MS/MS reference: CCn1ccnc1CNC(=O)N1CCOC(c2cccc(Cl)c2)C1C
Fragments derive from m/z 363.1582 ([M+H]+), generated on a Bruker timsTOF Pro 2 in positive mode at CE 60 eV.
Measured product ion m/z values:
MAJOR (> 30 %) at m/z 81.0445 [C4H5N2+] 109.0762 [C6H9N2+].
MODERATE (5–30 %) at m/z 152.0822 [C7H10N3O+].
